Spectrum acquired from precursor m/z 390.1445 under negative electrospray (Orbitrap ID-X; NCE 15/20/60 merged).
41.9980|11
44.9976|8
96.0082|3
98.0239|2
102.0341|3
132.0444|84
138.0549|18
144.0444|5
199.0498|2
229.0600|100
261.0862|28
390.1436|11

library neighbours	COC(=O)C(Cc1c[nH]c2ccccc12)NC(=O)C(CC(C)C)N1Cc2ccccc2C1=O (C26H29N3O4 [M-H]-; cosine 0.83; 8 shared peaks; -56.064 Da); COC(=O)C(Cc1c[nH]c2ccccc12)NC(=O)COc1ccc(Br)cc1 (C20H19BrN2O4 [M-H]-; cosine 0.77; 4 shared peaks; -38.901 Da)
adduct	[M-H]-
neutral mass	391.1532
candidate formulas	C17H22ClN7O2 (-1.5 ppm), C12H22ClF4N7O (+1.9 ppm), C10H21F4N9OS (-2.1 ppm), C22H21N3O4 (-3.7 ppm); 59 CHNOPSFCl formulas within 5 ppm
formula	C22H21N3O4
fragments	261.0862 C13H13N2O4-, 229.0600 C12H9N2O3-, 132.0444 C8H6NO-, 44.9976 CHO2-, 41.9980 CNO-
diagnostic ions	41.9980 = cyanate
smiles	COC(=O)C(Cc1c[nH]c2ccccc12)NC(=O)CN1Cc2ccccc2C1=O
